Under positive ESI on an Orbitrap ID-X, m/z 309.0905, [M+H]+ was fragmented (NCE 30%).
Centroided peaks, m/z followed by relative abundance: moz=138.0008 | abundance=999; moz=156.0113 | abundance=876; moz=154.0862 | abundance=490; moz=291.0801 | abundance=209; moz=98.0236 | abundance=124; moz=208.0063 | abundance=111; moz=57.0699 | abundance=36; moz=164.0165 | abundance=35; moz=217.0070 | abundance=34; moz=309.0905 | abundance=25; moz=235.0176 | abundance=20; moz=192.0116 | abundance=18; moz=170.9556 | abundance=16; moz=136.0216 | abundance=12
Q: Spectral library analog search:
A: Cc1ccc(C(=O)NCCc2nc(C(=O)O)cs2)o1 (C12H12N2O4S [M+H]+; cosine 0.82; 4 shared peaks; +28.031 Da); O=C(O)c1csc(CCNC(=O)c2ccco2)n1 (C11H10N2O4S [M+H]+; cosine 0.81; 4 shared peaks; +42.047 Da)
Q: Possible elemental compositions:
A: C14H16N2O4S (+0.5 ppm), C17H13ClN4 (+1.1 ppm), C13H14FN4O2P (-2.0 ppm); 36 CHNOPSFCl formulas within 5 ppm
Q: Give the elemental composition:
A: C14H16N2O4S
Q: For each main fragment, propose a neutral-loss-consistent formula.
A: 156.0113 C6H6NO2S+, 154.0862 C8H12NO2+, 138.0008 C6H4NOS+
Q: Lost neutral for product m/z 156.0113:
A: C8H11NO2
Q: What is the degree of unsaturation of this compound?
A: 8
Q: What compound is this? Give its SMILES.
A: CCCCN1C(=O)CC(Sc2ncccc2C(=O)O)C1=O
Q: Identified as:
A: 2-[(1-butyl-2,5-dioxo-3-pyrrolidinyl)sulfanyl]nicotinic acid
